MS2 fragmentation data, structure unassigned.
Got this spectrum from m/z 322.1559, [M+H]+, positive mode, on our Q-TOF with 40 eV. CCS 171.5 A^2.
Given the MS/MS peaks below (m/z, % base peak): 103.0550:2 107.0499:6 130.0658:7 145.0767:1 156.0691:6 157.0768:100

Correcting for [M+H]+, the parent compound comes out at 322.1559 - 1.0073 = 321.1486 Da.
Elemental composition C19H19N3O2 (+2.8 ppm, RDBE 12), picked from 34 formulas within 10 ppm.
Diagnostic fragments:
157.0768 C10H9N2+, loss of C9H11NO2
156.0691 C10H8N2+, loss of C9H12NO2
130.0658 C9H8N+, loss of C10H12N2O2
107.0499 C7H7O+, loss of C12H13N3O; hydroxybenzyl
Fragment-to-structure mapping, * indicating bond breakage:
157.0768 *Cc1nccn1-c1ccccc1
156.0691 *Cc1nccn1-c1ccccc1
107.0499 *Cc1ccc(O)cc1
We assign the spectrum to 3-(4-hydroxyphenyl)-N-[(1-phenyl-1H-imidazol-2-yl)methyl]propanamide, formula C19H19N3O2, SMILES O=C(CCc1ccc(O)cc1)NCc1nccn1-c1ccccc1.
